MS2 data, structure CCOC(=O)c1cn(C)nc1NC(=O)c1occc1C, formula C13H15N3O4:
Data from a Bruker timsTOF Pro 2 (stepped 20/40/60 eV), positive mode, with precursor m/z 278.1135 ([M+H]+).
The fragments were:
{109.0286 = 100; 232.0721 = 88; 150.0303 = 59; 81.0336 = 4; 278.1135 = 2}
